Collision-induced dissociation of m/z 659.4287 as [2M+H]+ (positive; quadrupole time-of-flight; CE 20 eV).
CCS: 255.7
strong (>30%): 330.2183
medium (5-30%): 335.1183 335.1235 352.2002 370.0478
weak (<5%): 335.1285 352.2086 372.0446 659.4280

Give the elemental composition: C19H27N3O2. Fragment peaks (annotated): 330.2183 C19H28N3O2+.
